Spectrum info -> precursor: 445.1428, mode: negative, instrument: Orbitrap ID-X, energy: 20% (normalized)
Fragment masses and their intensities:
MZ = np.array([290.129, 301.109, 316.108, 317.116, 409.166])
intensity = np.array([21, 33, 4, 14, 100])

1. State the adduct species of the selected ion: [M+Cl]-
2. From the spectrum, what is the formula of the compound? C25H22N4O2
3. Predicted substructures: amide; methoxy; benzene ring; imidazole
4. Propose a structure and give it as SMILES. COc1ccccc1C1C(C(=O)Nc2ccccc2)=C(C)Nc2nc3ccccc3n21
